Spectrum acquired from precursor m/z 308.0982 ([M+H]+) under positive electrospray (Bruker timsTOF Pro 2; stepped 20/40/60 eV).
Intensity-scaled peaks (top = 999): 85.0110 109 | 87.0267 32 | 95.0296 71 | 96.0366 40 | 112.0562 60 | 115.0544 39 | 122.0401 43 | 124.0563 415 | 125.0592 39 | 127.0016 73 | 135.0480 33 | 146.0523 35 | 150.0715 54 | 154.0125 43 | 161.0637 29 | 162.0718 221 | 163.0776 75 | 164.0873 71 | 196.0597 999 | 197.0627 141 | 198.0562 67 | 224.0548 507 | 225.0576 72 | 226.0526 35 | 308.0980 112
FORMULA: C13H14FN5OS
SMILES: Cn1nnnc1SC1CCCN(c2cccc(F)c2)C1=O
